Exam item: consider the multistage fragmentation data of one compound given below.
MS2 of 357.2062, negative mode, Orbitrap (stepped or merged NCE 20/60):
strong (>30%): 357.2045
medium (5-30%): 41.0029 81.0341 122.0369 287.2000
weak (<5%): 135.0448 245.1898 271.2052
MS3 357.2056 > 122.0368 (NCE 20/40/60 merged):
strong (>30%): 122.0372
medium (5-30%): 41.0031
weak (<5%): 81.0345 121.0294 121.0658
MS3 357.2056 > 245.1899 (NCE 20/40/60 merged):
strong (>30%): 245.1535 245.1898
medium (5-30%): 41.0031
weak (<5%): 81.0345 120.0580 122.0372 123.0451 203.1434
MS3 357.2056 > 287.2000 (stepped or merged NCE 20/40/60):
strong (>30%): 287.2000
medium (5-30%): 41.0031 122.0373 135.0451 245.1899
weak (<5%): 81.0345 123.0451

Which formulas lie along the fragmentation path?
C22H29O4- -(C15H23O2)-> C7H6O2-
- Adduct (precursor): [M-H]-
- Formula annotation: C22H30O4
- Ontology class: Phenols / Benzenediols
- Top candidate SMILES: Oc1cc(O)cc(CCCCCCCCCCc2cc(O)cc(O)c2)c1
